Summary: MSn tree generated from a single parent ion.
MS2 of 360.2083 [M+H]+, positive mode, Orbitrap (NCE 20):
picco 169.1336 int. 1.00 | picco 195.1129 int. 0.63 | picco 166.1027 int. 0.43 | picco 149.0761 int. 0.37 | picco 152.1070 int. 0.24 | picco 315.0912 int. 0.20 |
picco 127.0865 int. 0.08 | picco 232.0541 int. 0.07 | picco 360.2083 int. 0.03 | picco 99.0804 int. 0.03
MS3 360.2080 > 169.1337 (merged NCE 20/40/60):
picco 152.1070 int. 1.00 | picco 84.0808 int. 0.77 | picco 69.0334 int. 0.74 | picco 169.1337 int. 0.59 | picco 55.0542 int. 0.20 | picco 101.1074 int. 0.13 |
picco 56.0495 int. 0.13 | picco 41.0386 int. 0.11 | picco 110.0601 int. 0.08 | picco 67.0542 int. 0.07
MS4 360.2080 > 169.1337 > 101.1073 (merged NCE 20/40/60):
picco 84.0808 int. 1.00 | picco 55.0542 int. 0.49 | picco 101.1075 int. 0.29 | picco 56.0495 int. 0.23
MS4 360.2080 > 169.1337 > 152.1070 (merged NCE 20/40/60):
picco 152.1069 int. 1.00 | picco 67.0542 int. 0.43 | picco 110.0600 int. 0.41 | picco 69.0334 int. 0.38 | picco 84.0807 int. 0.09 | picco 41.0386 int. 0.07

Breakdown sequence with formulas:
C20H27FN3O2+ -(C11H10FNO)-> C9H17N2O+ -(C4H4O)-> C5H13N2+
C20H27FN3O2+ -(C11H10FNO)-> C9H17N2O+ -(H3N)-> C9H14NO+
Top-ranked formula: C20H26FN3O2. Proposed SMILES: O=C(NCC1(c2ccc(F)cc2)CC1)NC1CCN(C(=O)C2CC2)CC1.
